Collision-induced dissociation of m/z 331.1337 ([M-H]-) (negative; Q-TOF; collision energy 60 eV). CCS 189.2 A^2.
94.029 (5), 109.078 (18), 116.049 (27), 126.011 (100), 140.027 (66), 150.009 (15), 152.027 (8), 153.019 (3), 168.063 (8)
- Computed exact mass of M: 332.1404
- Top-ranked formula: C17H21ClN4O
- Main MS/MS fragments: 140.027 C7H7ClN-; 126.011 C6H5ClN-; 116.049 C8H6N-
- Structure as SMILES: CCc1cc(C(=O)NC2CCN(c3ccc(Cl)cc3)C2)n(C)n1
- What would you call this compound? N-[1-(4-chlorophenyl)pyrrolidin-3-yl]-3-ethyl-1-methyl-1H-pyrazole-5-carboxamide
